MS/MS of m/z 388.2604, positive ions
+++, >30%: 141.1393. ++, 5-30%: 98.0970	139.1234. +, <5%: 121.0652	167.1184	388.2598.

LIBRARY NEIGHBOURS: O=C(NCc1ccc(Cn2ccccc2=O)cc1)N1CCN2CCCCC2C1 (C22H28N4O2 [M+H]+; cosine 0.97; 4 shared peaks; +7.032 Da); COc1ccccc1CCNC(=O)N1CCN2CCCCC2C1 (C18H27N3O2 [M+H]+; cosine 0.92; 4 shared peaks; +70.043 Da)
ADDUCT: [M+H]+
NEUTRAL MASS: 387.2522
CANDIDATE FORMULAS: C20H38NO4P (-1.9 ppm), C13H35FN7O3P (+2.1 ppm), C22H33N3O3 (+2.4 ppm), C14H32F3N7O2 (-9.9 ppm); 31 CHNOPSFCl formulas within 10 ppm
FORMULA: C22H33N3O3
FRAGMENTS: 141.1393 C8H17N2+; 139.1234 C8H15N2+; 98.0970 C6H12N+
NAME: N-{[4-(4-methoxyphenyl)oxan-4-yl]methyl}-octahydro-1H-pyrido[1,2-a]pyrazine-2-carboxamide
SMILES: COc1ccc(C2(CNC(=O)N3CCN4CCCCC4C3)CCOCC2)cc1
INSTRUMENT: Bruker timsTOF Pro 2
COLLISION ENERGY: 20/40/60 eV combined
CCS: 189.7
